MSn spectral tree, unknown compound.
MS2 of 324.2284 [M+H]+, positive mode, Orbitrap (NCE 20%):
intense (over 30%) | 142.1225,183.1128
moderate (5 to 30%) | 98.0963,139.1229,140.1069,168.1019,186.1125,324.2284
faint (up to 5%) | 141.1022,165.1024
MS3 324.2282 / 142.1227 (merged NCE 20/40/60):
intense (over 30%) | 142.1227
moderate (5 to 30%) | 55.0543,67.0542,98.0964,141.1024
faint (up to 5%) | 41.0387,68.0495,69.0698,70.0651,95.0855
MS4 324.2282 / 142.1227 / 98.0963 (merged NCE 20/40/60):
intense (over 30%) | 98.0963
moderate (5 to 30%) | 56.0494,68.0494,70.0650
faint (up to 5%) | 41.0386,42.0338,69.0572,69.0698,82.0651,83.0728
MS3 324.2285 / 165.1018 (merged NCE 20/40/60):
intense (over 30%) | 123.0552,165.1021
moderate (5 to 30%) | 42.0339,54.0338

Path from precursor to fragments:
C17H30N3O3+, minus C9H14N2O2 gives C8H16NO+, minus C2H4O gives C6H12N+
C17H30N3O3+, minus C8H17NO2 gives C9H13N2O+
From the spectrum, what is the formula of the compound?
C17H29N3O3
Identify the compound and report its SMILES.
CC(=O)N1CCC(NC(=O)N2CCC(C3CCOC3)C2)C(C)C1
